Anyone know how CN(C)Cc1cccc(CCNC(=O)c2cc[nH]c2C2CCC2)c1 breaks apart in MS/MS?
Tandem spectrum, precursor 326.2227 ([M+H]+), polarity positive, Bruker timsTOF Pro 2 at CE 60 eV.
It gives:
mz,intensity
91.055,11
92.050,9
106.066,7
117.058,9
118.066,9
120.045,100
132.081,15
148.076,8
CCS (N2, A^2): 173.9
